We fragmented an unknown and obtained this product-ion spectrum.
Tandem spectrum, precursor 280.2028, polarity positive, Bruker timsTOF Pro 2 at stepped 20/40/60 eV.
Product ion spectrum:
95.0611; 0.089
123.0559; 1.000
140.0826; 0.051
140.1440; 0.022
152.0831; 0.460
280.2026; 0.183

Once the [M+H]+ adduct is accounted for, M = 280.2028 - 1.0073 = 279.1955 Da.
Got 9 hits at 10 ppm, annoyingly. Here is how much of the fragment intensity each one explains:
C13H30NO3P -2.9 ppm, 100%
C15H25N3O2 +3.0 ppm, 100%
C14H30ClNO2 -3.5 ppm, 90%
C10H26ClN7 +6.1 ppm, 91%
Equal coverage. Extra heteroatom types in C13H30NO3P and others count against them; C15H25N3O2 stands (+3.0 ppm, RDBE 5).
Formulas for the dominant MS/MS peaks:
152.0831 C7H10N3O+, loss of C8H16O
140.0826 C6H10N3O+, loss of C9H16O
123.0559 C6H7N2O+, loss of C9H19NO
95.0611 C5H7N2+, loss of C10H19NO2
For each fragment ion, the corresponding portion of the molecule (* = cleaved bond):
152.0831 *CNC(=O)c1c[nH]c(CC)n1
140.0826 *NC(=O)c1c[nH]c(CC)n1
123.0559 *C(=O)c1c[nH]c(CC)n1
95.0611 *c1c[nH]c(CC)n1
Assigned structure CCc1nc(C(=O)NCC2CCOC2C(C)(C)C)c[nH]1; molecular formula C15H25N3O2.
